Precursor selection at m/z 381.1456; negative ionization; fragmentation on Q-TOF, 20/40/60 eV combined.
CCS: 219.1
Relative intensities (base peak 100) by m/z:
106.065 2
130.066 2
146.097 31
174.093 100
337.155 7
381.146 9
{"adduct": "[M-H]-", "candidate_formulas": "C21H22N2O5 (0.0 ppm), C12H24FN6O5P (-0.3 ppm), C27H20F2 (-1.1 ppm), C18H32Cl2O2S (+7.5 ppm), C15H28Cl2F4N2 (-9.7 ppm); 109 CHNOPSFCl formulas within 10 ppm", "formula": "C21H22N2O5", "precursor_ion": "C21H21N2O5-", "smiles": "COc1ccc(CNC(=O)C2CCN(c3ccc(C)cc3)C2=O)cc1C(=O)O"}
